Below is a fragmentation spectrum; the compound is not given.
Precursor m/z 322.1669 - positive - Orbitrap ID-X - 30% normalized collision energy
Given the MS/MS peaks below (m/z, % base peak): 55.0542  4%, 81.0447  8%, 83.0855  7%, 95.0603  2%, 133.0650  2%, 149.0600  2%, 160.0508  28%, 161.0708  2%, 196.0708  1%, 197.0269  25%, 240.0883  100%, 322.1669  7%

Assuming [M+H]+, subtracting the adduct gives 322.1669 - 1.0073 = 321.1596 Da for the neutral.
Considering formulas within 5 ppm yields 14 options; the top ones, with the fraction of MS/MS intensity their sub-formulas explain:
C10H21ClFN9 +1.2 ppm, 82%
C18H19N5O +2.1 ppm, 84%
C10H20F5N5O +2.6 ppm, 61%
C18H27NS2 +3.5 ppm, 61%
C10H23N7O3S +4.1 ppm, 67%
Best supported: C18H19N5O, mass error +2.1 ppm, RDBE 12.
Fragment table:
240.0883 C12H10N5O+, loss of C6H10
160.0508 C8H6N3O+, loss of C10H14N2
83.0855 C6H11+, loss of C12H9N5O
81.0447 C4H5N2+, loss of C14H15N3O
55.0542 C4H7+, loss of C14H13N5O
These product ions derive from O=C(Nc1nc2ccccc2n1C1CCCCC1)c1ccncn1, molecular formula C18H19N5O.
